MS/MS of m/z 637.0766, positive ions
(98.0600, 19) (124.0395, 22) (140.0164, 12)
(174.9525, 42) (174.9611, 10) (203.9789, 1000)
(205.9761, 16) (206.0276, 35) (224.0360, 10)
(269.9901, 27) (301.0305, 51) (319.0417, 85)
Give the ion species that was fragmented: [2M+H]+
Q: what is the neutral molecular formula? C11H14N2O5S2
Major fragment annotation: 319.0417 C11H15N2O5S2+, 206.0276 C10H8NO2S+, 203.9789 C6H6NO3S2+, 174.9525 C5H3O3S2+
Give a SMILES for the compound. CNS(=O)(=O)c1csc(C(=O)N2CCC(C(=O)O)C2)c1
Which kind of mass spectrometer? Bruker timsTOF Pro 2
Which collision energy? 60 eV
Collision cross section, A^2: 223.5
